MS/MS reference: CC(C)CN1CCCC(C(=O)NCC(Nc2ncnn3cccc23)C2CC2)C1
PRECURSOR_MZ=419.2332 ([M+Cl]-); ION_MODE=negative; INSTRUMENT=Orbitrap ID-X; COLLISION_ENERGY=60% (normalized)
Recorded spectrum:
mid-size peaks [5-30%]: m/z 91.0298,183.1503 [C10H19N2O-]
big peaks [30-100%]: m/z 133.0514 [C6H5N4-],216.1248 [C11H14N5-]
